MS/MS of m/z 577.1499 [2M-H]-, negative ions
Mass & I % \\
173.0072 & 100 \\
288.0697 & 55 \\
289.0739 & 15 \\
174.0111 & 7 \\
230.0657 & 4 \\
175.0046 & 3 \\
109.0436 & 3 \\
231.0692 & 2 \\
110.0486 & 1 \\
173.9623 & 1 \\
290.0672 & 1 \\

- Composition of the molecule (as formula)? C12H16FNO4S
- Functional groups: carboxylic acid; sulfonamide; benzene ring; aryl fluoride
- Elucidated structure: C(=O)(O)CN(CCC)S(=O)(=O)c1ccc(F)cc1C
- Instrument: Bruker timsTOF Pro 2
- Which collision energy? 40 eV
- Collision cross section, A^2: 234.6
